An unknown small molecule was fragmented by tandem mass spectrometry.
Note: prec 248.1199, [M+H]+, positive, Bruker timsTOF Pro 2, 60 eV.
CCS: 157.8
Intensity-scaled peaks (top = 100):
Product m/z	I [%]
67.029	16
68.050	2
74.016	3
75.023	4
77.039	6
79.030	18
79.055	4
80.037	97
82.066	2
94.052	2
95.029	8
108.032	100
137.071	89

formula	C13H14FN3O
groups	amide, benzene ring, pyrazole, aryl fluoride
smiles	CCCc1cc(C(=O)Nc2ccc(F)cc2)[nH]n1
